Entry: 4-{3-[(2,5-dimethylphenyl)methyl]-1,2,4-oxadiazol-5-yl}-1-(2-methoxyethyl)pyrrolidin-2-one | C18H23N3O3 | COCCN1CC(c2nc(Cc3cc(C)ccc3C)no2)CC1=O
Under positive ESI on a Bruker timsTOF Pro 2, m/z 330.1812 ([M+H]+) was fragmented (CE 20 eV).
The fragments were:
[110.0605, 10] = C6H8NO+;[119.0860, 19] = C9H11+;[161.1079, 4] = C10H13N2+;[180.0774, 6] = C8H10N3O2+;[215.1188, 8] = C13H15N2O+;[227.1191, 5] = C14H15N2O+;[243.1137, 12] = C14H15N2O2+;[298.1558, 100] = C17H20N3O2+;[330.1817, 37] = C18H24N3O3+
